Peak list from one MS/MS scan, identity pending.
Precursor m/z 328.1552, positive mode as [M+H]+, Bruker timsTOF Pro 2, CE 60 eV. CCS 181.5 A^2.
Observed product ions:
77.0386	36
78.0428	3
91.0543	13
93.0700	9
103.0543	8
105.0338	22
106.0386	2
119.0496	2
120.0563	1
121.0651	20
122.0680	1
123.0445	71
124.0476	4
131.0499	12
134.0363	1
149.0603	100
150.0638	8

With [M+H]+ as the ion type, we get M = 328.1552 - 1.0073 = 327.1479.
39 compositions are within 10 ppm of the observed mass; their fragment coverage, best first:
C12H21N7O2S +0.5 ppm, 96%
C14H22ClN5O2 +5.3 ppm, 96%
C13H22N5O3P +5.8 ppm, 96%
C19H21NO4 +2.6 ppm, 94%
Coverage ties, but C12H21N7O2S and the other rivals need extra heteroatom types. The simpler C19H21NO4 is right (+2.6 ppm; RDBE 10).
Assigned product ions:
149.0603 C9H9O2+, loss of C10H13NO2
123.0445 C7H7O2+, loss of C12H15NO2
121.0651 C8H9O+, loss of C11H13NO3
105.0338 C7H5O+, loss of C12H17NO3; benzoyl
77.0386 C6H5+, loss of C13H17NO4; phenyl
Which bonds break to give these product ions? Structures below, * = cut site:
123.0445 *OC(=O)c1cccc(*)c1
121.0651 *Cc1cccc(C(*)=O)c1
105.0338 *C(=O)c1cccc(*)c1
77.0386 *c1cccc(*)c1
Result: methyl 3-({[(2,3-dihydro-1,4-benzodioxin-6-yl)methyl](methyl)amino}methyl)benzoate | C19H21NO4 | O(C)C(=O)c1cccc(CN(C)Cc2ccc3c(c2)OCCO3)c1
